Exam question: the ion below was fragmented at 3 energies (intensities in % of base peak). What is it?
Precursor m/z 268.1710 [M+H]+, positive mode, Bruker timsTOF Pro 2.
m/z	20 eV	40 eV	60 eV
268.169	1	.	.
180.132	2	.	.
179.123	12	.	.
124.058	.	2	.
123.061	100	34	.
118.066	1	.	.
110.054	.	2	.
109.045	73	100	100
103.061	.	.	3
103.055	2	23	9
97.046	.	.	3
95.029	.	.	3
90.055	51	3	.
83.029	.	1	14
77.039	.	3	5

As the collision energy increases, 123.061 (C8H8F+) gives way to 109.045 (C7H6F+) as the dominant ion.
FORMULA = C15H22FNO2
SMILES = Fc1ccc(C(CC(C)(C)C)NC(=O)COC)cc1
